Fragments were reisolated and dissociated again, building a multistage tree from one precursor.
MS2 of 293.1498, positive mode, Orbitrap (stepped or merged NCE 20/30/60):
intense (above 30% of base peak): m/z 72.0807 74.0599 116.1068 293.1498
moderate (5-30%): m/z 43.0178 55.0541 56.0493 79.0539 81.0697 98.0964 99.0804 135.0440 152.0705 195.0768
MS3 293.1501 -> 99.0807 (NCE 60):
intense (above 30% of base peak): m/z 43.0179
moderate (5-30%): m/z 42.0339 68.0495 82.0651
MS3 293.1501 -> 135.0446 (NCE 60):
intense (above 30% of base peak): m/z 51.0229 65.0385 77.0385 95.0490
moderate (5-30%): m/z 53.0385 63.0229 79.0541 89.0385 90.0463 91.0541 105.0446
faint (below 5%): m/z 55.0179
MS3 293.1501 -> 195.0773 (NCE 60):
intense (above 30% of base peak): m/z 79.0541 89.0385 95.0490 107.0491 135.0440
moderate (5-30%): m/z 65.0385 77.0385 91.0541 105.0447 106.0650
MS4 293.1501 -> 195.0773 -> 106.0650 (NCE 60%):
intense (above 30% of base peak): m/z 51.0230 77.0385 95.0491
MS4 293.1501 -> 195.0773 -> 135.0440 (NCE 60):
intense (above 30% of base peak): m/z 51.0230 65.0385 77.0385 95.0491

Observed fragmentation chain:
C15H21N2O4+ -(C9H10N2O3)-> C6H11O+
C15H21N2O4+ -(C7H14N2O2)-> C8H7O2+
C15H21N2O4+ -(C6H10O)-> C9H11N2O3+ -(C2H3NO3)-> C7H8N+
C15H21N2O4+ -(C6H10O)-> C9H11N2O3+ -(CH4N2O)-> C8H7O2+
adduct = [M+H]+
formula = C15H20N2O4
smiles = O=C(NCc1cccc(C(=O)O)c1)NC1CC(C)OC1C
